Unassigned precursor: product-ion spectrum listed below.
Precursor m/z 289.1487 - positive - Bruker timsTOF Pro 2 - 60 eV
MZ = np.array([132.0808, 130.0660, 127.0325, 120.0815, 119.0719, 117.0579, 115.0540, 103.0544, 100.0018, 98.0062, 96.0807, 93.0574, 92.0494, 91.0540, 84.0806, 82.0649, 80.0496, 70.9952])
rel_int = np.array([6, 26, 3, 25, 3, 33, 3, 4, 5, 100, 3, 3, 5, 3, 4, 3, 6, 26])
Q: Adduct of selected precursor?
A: [M+H]+
Q: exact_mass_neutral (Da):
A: 288.1409
Q: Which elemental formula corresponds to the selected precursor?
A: C15H21N4S+
Q: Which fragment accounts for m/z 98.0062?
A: C4H4NS+
Q: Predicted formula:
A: C15H20N4S
Q: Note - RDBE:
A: 8
Q: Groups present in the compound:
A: secondary amine, tertiary amine, pyridine, pyrrolidine, thiazole
Q: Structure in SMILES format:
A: CN1CCC(CNCc2cscn2)C1c1cccnc1
